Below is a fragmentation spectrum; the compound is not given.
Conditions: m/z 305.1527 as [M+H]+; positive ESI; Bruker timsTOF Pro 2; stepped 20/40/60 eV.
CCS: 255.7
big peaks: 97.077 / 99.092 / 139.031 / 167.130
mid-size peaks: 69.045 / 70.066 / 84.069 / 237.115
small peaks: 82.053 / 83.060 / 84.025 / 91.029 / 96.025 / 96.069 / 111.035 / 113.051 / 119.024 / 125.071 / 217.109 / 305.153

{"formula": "C14H17FN6O", "smiles": "CN1CCN(C(=O)Nc2ccncc2F)CC1c1ncc[nH]1"}
